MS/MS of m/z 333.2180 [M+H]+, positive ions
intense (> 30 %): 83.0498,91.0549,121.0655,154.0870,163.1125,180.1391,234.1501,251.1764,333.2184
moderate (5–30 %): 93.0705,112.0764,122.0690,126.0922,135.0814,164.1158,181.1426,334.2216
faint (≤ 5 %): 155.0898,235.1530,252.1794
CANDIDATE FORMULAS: C16H29FN2O4 (-1.2 ppm), C19H28N2O3 (+2.2 ppm), C18H33ClO3 (-3.3 ppm), C17H25FN6 (-5.3 ppm); 19 CHNOPSFCl formulas within 10 ppm
FORMULA: C19H28N2O3
FRAGMENTS: 180.1391 C11H18NO+, 163.1125 C11H15O+, 154.0870 C8H12NO2+
SMILES: COc1ccccc1C(C)(C)CNC(=O)CCNC(=O)C1CC1C
INSTRUMENT: Bruker timsTOF Pro 2
COLLISION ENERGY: 20/40/60 eV combined
CCS: 186.2
